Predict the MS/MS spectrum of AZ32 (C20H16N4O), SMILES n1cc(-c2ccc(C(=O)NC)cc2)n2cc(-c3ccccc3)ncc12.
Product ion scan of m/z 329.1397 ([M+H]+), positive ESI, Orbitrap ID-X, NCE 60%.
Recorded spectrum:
- 58.029 : 74
- 91.054 : 30
- 103.054 : 11
- 115.054 : 17
- 117.057 : 9
- 118.065 : 24
- 120.081 : 46
- 128.050 : 49
- 142.065 : 21
- 146.060 : 25
- 155.060 : 6
- 169.076 : 15
- 217.089 : 7
- 218.097 : 11
- 243.092 : 7
- 245.108 : 43
- 270.103 : 34
- 271.111 : 23
- 272.119 : 100
- 329.140 : 44
